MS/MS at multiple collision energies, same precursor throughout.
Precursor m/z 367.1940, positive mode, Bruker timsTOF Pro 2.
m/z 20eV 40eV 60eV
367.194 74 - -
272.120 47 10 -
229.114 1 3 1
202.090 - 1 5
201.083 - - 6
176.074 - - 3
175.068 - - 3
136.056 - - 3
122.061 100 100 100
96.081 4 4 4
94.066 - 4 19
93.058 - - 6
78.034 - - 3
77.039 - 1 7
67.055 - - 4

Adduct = [M+H]+
Fragments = 272.120 C15H15FN3O+; 122.061 C7H8NO+
Formula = C21H23FN4O
Smiles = Cc1ccn(C)c1C(=O)N1CCCCC1c1nc(-c2cccc(F)c2)c[nH]1
